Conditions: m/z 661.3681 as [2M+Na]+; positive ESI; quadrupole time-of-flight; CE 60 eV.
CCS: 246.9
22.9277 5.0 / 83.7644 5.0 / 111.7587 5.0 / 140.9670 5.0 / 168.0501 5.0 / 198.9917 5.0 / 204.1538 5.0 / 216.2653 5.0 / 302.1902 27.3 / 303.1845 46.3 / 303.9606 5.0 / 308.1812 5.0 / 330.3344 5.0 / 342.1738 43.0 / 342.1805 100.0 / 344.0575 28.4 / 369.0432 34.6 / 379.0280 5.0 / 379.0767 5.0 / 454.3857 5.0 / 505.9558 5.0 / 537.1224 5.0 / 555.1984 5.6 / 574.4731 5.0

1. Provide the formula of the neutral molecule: C17H25N3O3
2. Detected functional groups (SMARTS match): carboxylic acid; amide; pyrazole
3. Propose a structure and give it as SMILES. C1CC(NC(=O)C(C)(C)C2CCCC2)c2cc(C(=O)O)nn2C1
4. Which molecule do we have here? 4-(2-cyclopentyl-2-methylpropanamido)-4H,5H,6H,7H-pyrazolo[1,5-a]pyridine-2-carboxylic acid
